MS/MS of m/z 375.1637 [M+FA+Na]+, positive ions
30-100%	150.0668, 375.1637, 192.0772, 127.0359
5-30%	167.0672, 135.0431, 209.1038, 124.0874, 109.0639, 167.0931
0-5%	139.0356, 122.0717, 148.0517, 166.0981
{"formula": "C15H22N4O3", "rdbe": "7", "smiles": "O=C(NCC1CCOCO1)Nc1cccnc1N1CCCC1", "instrument": "Bruker timsTOF Pro 2", "collision_energy": "stepped 20/40/60 eV", "ccs": "188.9"}
